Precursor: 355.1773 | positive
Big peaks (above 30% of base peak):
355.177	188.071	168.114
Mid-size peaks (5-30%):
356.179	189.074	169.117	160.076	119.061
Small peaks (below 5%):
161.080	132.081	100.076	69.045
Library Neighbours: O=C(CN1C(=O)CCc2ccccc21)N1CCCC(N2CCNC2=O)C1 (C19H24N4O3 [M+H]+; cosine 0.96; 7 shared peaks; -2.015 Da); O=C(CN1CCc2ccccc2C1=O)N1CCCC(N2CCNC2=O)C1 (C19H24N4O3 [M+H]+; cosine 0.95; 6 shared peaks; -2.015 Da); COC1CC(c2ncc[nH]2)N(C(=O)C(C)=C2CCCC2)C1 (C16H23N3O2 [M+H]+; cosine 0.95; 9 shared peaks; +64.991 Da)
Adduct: [M+H]+
Formula: C19H22N4O3
Smiles: COC1CC(c2ncc[nH]2)N(C(=O)CN2C(=O)CCc3ccccc32)C1
Instrument: Bruker timsTOF Pro 2
Collision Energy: 20 eV
Ccs: 182.8
